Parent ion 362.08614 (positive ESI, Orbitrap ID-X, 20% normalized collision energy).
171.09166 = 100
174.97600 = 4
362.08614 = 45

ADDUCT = [M+H]+
CANDIDATE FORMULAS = C18H14ClF2N3O (-1.3 ppm), C12H20N5O2PS2 (-2.0 ppm), C13H20ClN5OS2 (-2.5 ppm); 58 CHNOPSFCl formulas within 5 ppm
FORMULA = C18H14ClF2N3O
RDBE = 12
GROUPS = amide, benzene ring, pyrazole, aryl fluoride, aryl chloride
SMILES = O=C(NCCc1ccn(-c2ccccc2)n1)c1cc(F)c(F)cc1Cl
